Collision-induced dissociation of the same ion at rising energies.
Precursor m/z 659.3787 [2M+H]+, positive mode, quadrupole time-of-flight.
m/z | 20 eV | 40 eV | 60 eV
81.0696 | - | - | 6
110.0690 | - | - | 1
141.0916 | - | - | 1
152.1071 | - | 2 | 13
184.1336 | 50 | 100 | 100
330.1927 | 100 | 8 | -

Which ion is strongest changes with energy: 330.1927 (C17H24N5O2+) at the low end, 184.1336 (C10H18NO2+) at the high end.
Assign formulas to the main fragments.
330.1927 C17H24N5O2+; 184.1336 C10H18NO2+; 152.1071 C9H14NO+
Formula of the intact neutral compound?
C17H23N5O2
In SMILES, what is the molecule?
n1nc(C(C)NC2CCC(C(=O)OC)CC2)n(-c2ccccc2)n1
